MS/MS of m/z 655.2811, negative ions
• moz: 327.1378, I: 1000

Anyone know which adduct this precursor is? [2M-H]-. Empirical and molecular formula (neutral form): C16H17FN6O. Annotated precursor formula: C32H33F2N12O2-. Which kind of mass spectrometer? Bruker timsTOF Pro 2. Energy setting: 20 eV. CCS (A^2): 247.9.
